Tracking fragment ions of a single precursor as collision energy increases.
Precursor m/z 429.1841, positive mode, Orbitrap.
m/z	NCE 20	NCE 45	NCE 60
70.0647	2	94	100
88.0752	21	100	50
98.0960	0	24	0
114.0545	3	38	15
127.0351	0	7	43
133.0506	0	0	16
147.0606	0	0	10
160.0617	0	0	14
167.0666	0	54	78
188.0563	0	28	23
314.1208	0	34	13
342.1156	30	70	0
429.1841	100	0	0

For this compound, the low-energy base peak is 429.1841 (C21H23F2N6O2+) and the high-energy base peak is 70.0647 (C4H8N+).
Which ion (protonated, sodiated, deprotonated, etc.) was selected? [M+H]+
Q: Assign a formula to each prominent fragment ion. 342.1156 C17H14F2N5O+, 314.1208 C16H14F2N5+, 188.0563 C8H6N5O+, 167.0666 C10H9F2+, 160.0617 C7H6N5+, 133.0506 C6H5N4+, 127.0351 C7H5F2+, 114.0545 C5H8NO2+
Proposed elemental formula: C21H22F2N6O2
Ontology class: Phenylpyrrolidines
Title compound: Larotrectinib
Structure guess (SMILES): O=C(Nc1cnn2ccc(N3CCCC3c3cc(F)ccc3F)nc12)N1CCC(O)C1
